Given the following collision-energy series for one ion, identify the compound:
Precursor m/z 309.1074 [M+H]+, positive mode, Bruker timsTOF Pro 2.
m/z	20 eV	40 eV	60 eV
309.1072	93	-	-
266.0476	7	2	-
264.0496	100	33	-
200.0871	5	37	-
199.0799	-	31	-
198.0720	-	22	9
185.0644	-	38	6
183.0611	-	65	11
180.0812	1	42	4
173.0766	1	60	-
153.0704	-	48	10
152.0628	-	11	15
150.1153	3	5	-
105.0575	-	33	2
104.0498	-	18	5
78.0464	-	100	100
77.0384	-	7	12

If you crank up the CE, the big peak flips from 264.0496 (C13H11FNO2S+) to 78.0464 (C6H6+).
{"fragments": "264.0496 C13H11FNO2S+; 105.0575 C7H7N+; 104.0498 C7H6N+; 78.0464 C6H6+; 77.0384 C6H5+", "formula": "C15H17FN2O2S", "smiles": "CN(C)Cc1cccc(NS(=O)(=O)c2cccc(F)c2)c1"}
